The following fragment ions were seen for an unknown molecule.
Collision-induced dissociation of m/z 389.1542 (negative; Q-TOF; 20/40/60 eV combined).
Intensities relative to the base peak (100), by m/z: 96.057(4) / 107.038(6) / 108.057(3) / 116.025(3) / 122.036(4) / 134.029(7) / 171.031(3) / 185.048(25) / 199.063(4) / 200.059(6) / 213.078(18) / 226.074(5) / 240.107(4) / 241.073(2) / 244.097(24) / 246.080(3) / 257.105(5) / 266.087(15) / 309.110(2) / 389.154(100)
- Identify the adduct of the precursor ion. [M-H]-
- Neutral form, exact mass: 390.1616
- State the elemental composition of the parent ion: C18H19F2N6O2-
- Label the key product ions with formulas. 266.087 C11H10F2N5O-; 257.105 C13H13N4O2-; 240.107 C10H12F2N5-; 226.074 C11H8N5O-; 213.078 C11H9N4O-; 199.063 C10H7N4O-; 122.036 C5H4N3O-; 96.057 C4H6N3-
- Formula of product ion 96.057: C4H6N3-
- Which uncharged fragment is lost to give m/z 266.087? C7H9NO
- Provide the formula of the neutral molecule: C18H20F2N6O2
- Total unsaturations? 11
- Identify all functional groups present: amide; methoxy; benzene ring; pyrazole
- Report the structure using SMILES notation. COc1ccccc1NC(=O)c1c(C)n[nH]c1NCc1cnn(CC(F)F)c1
